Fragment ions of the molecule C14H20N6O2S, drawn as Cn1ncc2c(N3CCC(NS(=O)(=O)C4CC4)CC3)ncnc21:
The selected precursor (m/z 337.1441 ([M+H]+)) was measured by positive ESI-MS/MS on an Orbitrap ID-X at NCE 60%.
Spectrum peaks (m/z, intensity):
216.1247 13; 188.0932 26; 176.0932 4; 163.0853 3; 162.0775 100; 133.0510 3; 67.0542 4; 56.0495 4
